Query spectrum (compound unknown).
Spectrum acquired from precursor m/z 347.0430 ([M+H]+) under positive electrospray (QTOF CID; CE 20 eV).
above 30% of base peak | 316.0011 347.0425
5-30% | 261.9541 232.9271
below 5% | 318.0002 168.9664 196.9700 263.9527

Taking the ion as [M+H]+, the neutral mass is 347.0430 - 1.0073 = 346.0357 Da.
The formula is C13H19BrN2O2S (+1.9 ppm, RDBE 5).
Product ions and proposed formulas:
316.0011 C12H15BrNO2S+, loss of methylamine (CH5N)
261.9541 C8H9BrNO2S+, loss of C5H11N
232.9271 C7H6BrO2S+, loss of C6H14N2
Match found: C13H19BrN2O2S / CNC1CCCN(S(=O)(=O)c2ccc(C)cc2Br)C1
